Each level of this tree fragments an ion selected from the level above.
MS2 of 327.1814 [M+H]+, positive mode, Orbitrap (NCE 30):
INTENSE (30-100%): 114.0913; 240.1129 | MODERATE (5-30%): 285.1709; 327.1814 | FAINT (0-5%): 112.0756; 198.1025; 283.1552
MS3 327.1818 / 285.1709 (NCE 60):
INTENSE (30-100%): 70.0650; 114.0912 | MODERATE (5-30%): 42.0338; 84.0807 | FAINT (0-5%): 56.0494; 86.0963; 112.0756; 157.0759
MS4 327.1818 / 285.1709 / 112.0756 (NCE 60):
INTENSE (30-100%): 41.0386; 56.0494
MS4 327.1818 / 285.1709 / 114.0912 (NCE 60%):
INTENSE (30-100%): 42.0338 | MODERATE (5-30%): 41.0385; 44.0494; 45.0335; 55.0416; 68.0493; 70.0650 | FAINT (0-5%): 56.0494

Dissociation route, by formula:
C18H23N4O2+, minus C2H2O gives C16H21N4O+, minus C10H11N3 gives C6H10NO+
C18H23N4O2+, minus C2H2O gives C16H21N4O+, minus C10H9N3 gives C6H12NO+
Q: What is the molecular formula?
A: C18H22N4O2
Q: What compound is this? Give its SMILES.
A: CC(=O)c1c(C)nn2c3ccccc3n(CCN3CCOCC3)c12
